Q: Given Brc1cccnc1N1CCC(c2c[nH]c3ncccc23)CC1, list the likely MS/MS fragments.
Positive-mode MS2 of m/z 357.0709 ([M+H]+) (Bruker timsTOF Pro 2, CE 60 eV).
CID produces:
79.042;87 = C5H5N+|105.044;215 = C6H5N2+|119.061;676 = C7H7N2+|131.061;167 = C8H7N2+|132.069;80 = C8H8N2+
145.076;126 = C9H9N2+|155.945;800 = C5H3BrN+|156.068;138 = C10H8N2+|157.076;219 = C10H9N2+|184.971;999 = C6H6BrN2+
210.988;159 = C8H8BrN2+|237.005;89 = C10H10BrN2+
Ion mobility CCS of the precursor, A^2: 181.4
